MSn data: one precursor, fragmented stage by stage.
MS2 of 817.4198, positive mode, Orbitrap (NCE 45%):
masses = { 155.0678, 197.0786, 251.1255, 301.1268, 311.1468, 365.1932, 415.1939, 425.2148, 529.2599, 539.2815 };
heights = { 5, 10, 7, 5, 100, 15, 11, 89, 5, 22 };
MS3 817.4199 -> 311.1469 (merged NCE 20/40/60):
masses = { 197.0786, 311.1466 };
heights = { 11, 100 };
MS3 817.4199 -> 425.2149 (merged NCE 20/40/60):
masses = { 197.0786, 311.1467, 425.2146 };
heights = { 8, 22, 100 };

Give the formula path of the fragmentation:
C38H66NaO17+ -(C24H42O11)-> C14H24NaO6+
C38H66NaO17+ -(C18H32O9)-> C20H34NaO8+
adduct: [M+Na]+
formula: C38H66O17
smiles: O=C(OC(C(=O)OC(C(=O)OC(C(=O)OCC(O)C(O)C(O)C(O)CO)C(C)CC)C(C)CC)C(C)CC)C(OC(=O)C(OC(C)=O)C(C)CC)C(C)CC
